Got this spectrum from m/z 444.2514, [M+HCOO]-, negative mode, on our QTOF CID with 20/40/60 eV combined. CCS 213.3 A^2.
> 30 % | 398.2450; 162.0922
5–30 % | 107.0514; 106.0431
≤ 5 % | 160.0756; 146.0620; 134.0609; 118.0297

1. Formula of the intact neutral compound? C23H33N3O3
2. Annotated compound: 1-(1-cyclohexanecarbonylpiperidin-4-yl)-3-cyclopropyl-3-[(3-hydroxyphenyl)methyl]urea
3. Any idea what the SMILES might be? O=C(C1CCCCC1)N1CCC(NC(=O)N(Cc2cccc(O)c2)C2CC2)CC1
